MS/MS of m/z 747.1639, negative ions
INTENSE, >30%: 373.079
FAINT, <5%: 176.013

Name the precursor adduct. [2M-H]-. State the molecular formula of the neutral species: C14H16F2N4O4S. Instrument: Bruker timsTOF Pro 2. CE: 20 eV. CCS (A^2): 260.6.
